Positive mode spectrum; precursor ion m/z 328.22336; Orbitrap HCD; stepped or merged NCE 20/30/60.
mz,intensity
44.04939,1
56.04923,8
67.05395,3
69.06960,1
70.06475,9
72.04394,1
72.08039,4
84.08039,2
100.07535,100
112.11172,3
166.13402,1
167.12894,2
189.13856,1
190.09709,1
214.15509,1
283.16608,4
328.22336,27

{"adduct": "[M+H]+", "neutral_mass": "327.2158", "precursor_ion": "C16H30N3O4+", "fragments": "100.07535 C5H10NO+; 72.08039 C4H10N+; 70.06475 C4H8N+; 56.04923 C3H6N+", "diagnostic_ions": "100.07535 = methylene-morpholinium", "formula": "C16H29N3O4", "rdbe": "4", "groups": "carboxylic acid, amide, tertiary amine, piperazine, morpholine", "smiles": "N1(CC(=O)N2CCN(C(CC(C)C)C(=O)O)CC2)CCOCC1"}
